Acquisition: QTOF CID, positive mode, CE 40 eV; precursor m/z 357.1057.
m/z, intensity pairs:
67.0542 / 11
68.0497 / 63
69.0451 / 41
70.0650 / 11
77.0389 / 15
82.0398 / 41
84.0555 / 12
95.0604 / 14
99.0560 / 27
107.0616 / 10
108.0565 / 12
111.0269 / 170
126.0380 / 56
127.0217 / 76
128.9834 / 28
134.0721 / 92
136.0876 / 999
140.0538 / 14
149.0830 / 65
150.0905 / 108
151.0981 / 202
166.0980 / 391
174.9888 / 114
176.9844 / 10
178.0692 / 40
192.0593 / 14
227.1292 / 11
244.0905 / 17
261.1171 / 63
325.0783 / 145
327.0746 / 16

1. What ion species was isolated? [M+H]+
2. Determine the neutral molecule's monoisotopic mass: 356.0977
3. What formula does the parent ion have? C14H21N4O3S2+
4. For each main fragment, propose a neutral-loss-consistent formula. 166.0980 C8H12N3O+, 151.0981 C7H11N4+, 136.0876 C7H10N3+
5. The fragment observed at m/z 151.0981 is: C7H11N4+
6. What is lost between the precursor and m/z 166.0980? C6H9NO2S2
7. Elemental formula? C14H20N4O3S2
8. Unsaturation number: 7
9. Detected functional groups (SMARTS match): methoxy, sulfonamide, thiophene
10. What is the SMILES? COCc1nc2n(n1)CCCC2NS(=O)(=O)c1cc(C)sc1C
11. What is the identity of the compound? N-[2-(methoxymethyl)-5H,6H,7H,8H-[1,2,4]triazolo[1,5-a]pyridin-8-yl]-2,5-dimethylthiophene-3-sulfonamide
